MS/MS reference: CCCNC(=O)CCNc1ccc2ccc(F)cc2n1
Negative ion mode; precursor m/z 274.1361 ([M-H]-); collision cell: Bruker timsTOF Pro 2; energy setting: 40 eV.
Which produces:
100.0760 35 C5H10NO-
134.0415 3
161.0525 100 C9H6FN2-
